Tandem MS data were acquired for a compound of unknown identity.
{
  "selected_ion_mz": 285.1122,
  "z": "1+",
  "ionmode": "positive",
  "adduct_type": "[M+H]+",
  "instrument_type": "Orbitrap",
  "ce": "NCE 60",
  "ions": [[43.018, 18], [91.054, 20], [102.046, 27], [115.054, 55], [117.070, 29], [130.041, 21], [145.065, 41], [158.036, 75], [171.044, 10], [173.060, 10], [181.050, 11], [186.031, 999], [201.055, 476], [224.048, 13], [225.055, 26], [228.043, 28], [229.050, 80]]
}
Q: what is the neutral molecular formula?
C17H16O4
Annotation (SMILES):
COc1c2ccoc2c(CC=C(C)C)c2oc(=O)ccc12
Known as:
Swietenocoumarin B
